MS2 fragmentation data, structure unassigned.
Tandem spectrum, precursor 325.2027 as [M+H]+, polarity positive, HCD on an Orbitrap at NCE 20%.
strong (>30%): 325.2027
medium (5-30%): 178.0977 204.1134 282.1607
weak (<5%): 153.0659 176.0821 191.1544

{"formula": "C19H24N4O", "smiles": "Cc1cccc(N2CCN(C(=O)c3cc(C4CC4)[nH]n3)CC2)c1C", "name": "1-(3-CYCLOPROPYL-1H-PYRAZOLE-5-CARBONYL)-4-(2,3-DIMETHYLPHENYL)PIPERAZINE"}
